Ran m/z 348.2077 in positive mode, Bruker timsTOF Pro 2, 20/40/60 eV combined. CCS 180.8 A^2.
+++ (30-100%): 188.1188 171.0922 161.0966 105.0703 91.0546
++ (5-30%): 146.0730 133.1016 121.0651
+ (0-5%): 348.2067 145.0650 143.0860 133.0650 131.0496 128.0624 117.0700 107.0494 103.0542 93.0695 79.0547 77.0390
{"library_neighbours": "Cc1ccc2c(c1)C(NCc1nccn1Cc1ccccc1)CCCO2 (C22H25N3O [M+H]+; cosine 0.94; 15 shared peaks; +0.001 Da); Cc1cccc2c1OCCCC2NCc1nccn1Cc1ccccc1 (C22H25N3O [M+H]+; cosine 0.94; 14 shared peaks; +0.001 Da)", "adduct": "[M+H]+", "neutral_mass": "347.1998", "formula": "C22H25N3O", "precursor_ion": "C22H26N3O+", "fragments": "188.1188 C11H14N3+, 171.0922 C11H11N2+, 161.0966 C11H13O+, 146.0730 C8H8N3+, 133.1016 C10H13+, 121.0651 C8H9O+, 105.0703 C8H9+, 91.0546 C7H7+", "smiles": "Cc1ccc2c(c1)OCCCC2NCc1nccn1Cc1ccccc1"}
